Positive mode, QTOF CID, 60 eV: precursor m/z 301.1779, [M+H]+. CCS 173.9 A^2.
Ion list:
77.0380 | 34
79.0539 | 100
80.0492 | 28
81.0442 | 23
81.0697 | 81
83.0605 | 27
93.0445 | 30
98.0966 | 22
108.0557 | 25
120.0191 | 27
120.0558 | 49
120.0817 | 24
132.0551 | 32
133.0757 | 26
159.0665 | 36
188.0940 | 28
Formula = C15H20N6O
Smiles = Cc1nccn1-c1cncc(N2CC(C(N)=O)CCC2C)n1
